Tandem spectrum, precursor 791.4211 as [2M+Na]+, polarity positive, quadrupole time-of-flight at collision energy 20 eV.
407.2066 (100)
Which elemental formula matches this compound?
C21H28N4O3
From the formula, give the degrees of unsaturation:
10
